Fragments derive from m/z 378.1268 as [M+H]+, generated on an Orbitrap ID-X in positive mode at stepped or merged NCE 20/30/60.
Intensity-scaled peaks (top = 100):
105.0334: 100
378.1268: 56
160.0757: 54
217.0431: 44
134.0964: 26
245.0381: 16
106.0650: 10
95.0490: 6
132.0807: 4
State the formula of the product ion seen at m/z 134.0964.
C9H12N+
Are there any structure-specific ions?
105.0334 = benzoyl
What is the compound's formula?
C21H19N3O2S
Degree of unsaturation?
14
Structure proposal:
C(=O)(Nc1nc(CC(=O)N2CCCc3ccccc32)cs1)c1ccccc1
